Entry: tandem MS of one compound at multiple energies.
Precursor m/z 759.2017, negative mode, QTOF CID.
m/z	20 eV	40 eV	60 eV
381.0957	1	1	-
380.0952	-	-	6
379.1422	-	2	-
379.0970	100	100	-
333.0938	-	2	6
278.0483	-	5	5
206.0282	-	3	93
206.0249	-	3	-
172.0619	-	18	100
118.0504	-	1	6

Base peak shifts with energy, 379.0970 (C17H19N2O6S-) first, then 172.0619 (C7H10NO4-) at the top of the ramp.
1. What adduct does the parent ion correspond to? [2M-H]-
2. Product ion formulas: 379.0970 C17H19N2O6S-, 206.0282 C10H8NO2S-, 172.0619 C7H10NO4-
3. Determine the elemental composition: C17H20N2O6S
4. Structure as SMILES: CC(O)(CNC(=O)CCNS(=O)(=O)c1ccc2ccccc2c1)C(=O)O
5. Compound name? 2-hydroxy-2-methyl-3-[3-(naphthalene-2-sulfonamido)propanamido]propanoic acid
